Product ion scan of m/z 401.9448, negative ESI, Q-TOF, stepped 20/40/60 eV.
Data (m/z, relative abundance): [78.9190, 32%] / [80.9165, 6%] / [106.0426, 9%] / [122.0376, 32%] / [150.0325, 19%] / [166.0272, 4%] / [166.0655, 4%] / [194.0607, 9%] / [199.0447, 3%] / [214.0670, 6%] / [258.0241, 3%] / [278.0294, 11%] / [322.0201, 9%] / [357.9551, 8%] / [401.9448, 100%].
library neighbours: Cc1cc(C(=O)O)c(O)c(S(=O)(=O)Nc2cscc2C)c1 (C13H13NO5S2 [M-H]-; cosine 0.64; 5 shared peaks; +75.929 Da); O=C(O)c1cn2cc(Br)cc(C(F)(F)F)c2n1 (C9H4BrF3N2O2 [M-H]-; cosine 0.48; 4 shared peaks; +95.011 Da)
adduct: [M-H]-
formula: C14H11BrFNO5S
diagnostic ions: 78.9190 = bromide
groups: carboxylic acid, phenol, aniline nitrogen, sulfonamide, benzene ring, aryl fluoride, aryl bromide
smiles: c1c(C)cc(S(=O)(=O)Nc2ccc(F)cc2Br)c(O)c1C(=O)O
